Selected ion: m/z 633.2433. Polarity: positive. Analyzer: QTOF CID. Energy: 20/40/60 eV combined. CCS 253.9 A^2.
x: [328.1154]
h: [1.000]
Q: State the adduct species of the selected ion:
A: [2M+Na]+
Q: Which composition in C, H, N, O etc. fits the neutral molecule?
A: C16H19NO5
